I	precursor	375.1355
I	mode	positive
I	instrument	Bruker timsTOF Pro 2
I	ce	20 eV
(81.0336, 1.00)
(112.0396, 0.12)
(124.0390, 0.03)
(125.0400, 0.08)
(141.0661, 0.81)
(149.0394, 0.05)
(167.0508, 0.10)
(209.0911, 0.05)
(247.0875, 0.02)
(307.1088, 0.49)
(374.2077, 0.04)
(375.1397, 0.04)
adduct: [M+H]+
candidate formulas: C19H19FN2O5 (+1.1 ppm), C11H18N8O7 (-4.3 ppm), C14H25F2O7P (-6.3 ppm), C27H18O2 (-6.6 ppm); 121 CHNOPSFCl formulas within 10 ppm
formula: C19H19FN2O5
name: 3-(4-fluorophenyl)-3-({1-[(furan-2-yl)methyl]-5-oxopyrrolidin-3-yl}formamido)propanoic acid
smiles: O=C(O)CC(NC(=O)C1CC(=O)N(Cc2ccco2)C1)c1ccc(F)cc1
